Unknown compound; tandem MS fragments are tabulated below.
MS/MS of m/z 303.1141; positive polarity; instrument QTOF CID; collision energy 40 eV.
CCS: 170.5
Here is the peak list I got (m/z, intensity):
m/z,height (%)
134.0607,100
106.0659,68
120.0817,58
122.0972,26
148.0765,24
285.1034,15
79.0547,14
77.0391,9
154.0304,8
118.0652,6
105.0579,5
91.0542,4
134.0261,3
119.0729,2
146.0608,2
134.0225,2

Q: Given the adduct [M+H]+, what is the neutral mass? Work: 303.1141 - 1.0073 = 302.1068 Da.
formula_candidates=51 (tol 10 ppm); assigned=C16H15FN2O3; error=+0.5 ppm; rdbe=10
Peak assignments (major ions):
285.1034 C16H14FN2O2+, loss of water (H2O)
154.0304 C7H5FNO2+, loss of C9H11NO
118.0652 C8H8N+, loss of C8H8FNO3
79.0547 C6H7+, loss of C10H9FN2O3
77.0391 C6H5+, loss of C10H11FN2O3; phenyl
So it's CN(C)c1cccc(C(=O)Nc2ccc(F)c(C(=O)O)c2)c1, which fits C16H15FN2O3.
